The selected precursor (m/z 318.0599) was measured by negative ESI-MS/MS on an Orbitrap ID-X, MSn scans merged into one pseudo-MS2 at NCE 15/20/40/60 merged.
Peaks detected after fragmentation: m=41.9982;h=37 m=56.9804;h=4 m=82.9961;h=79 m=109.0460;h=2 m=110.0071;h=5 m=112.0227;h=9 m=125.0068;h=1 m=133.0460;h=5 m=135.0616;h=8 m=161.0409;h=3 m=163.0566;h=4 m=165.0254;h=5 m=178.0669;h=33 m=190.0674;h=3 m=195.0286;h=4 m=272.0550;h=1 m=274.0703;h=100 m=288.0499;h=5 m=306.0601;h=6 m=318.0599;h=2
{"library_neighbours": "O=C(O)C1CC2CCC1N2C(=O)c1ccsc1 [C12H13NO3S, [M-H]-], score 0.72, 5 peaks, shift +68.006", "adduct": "[M-H]-", "neutral_mass": "319.0678", "candidate_formulas": "C11H15ClFN5OS (+0.6 ppm), C12H13N7S2 (-0.7 ppm), C16H14FNO3S (-2.1 ppm), C14H14ClN5S (+4.2 ppm), C9H20ClFN3O2PS (-4.6 ppm); 34 CHNOPSFCl formulas within 5 ppm", "formula": "C16H14FNO3S", "diagnostic_ions": "41.9982 = cyanate", "smiles": "c1(C2CC2C(=O)NCc2ccc(C(=O)O)s2)ccc(F)cc1"}
